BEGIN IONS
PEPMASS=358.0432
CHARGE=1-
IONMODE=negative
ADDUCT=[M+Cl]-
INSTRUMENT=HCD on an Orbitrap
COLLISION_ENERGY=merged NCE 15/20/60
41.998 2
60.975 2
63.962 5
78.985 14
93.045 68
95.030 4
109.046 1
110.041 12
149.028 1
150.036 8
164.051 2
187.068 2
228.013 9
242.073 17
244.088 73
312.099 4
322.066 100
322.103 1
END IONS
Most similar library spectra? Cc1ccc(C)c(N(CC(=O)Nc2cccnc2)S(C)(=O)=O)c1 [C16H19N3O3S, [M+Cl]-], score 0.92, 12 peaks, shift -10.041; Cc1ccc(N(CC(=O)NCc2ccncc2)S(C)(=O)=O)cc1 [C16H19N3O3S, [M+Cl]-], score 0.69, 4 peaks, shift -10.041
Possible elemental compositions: C11H19Cl2N5S (-0.1 ppm), C14H14FN3O3S (-0.6 ppm), C9H15ClFN7OS (+2.1 ppm), C8H17Cl2F2N5O2 (+3.3 ppm), C7H17ClF2N5O3P (+3.8 ppm); 39 CHNOPSFCl formulas within 5 ppm
MolecularFormula: C14H14FN3O3S
Fragment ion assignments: 322.066 C14H13FN3O3S-, 244.088 C13H11FN3O-, 242.073 C13H9FN3O-, 93.045 C5H5N2-, 78.985 CH3O2S-
Precursor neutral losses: ClH (hydrogen chloride) to 322.066
Which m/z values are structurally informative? 41.998 = cyanate
Structure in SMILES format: c1c(F)cccc1N(CC(=O)Nc1cccnc1)S(C)(=O)=O
